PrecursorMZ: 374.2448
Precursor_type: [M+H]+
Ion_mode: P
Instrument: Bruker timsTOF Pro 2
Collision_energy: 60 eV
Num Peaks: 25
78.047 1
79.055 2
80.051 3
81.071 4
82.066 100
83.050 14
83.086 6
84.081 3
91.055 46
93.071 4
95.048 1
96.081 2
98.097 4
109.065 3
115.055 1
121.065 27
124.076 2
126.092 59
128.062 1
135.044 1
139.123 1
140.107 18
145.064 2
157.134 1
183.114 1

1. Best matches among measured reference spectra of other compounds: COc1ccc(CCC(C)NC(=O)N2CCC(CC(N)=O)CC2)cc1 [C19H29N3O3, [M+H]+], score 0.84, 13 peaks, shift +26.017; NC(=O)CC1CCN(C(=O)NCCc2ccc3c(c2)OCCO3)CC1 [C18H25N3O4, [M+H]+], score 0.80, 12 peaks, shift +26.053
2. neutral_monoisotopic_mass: 373.2365
3. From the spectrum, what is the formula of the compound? C21H31N3O3
4. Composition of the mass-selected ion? C21H32N3O3+
5. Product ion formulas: 126.092 C7H12NO+, 91.055 C7H7+, 82.066 C5H8N+
6. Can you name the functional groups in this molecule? amide; methoxy; urea; benzene ring; piperidine
7. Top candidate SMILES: CNC(=O)CC1CCN(C(=O)NCC2(c3ccccc3OC)CCC2)CC1
8. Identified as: N-{[1-(2-methoxyphenyl)cyclobutyl]methyl}-4-[(methylcarbamoyl)methyl]piperidine-1-carboxamide
